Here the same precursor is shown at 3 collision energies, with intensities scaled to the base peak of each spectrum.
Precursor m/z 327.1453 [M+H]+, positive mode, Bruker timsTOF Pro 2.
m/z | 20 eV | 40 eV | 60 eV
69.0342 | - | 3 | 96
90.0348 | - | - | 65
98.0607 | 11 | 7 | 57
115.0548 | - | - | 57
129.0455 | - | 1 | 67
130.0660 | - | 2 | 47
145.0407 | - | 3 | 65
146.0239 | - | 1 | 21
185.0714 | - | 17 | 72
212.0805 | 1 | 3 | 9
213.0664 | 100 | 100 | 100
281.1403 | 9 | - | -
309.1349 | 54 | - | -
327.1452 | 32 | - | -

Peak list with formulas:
309.1349 C17H17N4O2+, 213.0664 C12H9N2O2+, 185.0714 C11H9N2O+, 145.0407 C8H5N2O+, 130.0660 C9H8N+, 129.0455 C8H5N2+, 98.0607 C5H8NO+, 90.0348 C6H4N+
Formula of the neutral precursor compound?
C17H18N4O3
Structure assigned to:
3-(5-cyclopropyl-1,2,4-oxadiazol-3-yl)-N-(1-methyl-2-oxopyrrolidin-3-yl)benzamide
Can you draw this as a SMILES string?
CN1CCC(NC(=O)c2cccc(-c3noc(C4CC4)n3)c2)C1=O
